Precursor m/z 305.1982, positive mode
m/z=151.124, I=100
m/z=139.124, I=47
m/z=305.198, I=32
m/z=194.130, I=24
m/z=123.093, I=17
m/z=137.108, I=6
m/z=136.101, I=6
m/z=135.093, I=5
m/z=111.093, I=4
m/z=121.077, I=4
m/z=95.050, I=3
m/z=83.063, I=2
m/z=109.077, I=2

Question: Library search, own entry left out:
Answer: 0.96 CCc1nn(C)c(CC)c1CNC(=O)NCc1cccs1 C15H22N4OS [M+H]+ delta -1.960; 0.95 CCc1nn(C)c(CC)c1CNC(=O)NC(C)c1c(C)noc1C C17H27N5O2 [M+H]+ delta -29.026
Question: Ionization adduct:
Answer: [M+H]+
Question: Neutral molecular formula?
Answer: C16H24N4O2
Question: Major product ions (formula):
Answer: 194.130 C10H16N3O+; 151.124 C9H15N2+; 139.124 C8H15N2+; 137.108 C8H13N2+; 123.093 C7H11N2+
Question: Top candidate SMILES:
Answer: CCc1nn(C)c(CC)c1CNC(=O)NCc1ccoc1C
Question: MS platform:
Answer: Bruker timsTOF Pro 2
Question: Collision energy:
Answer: 20/40/60 eV combined
Question: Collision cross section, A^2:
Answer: 176.0
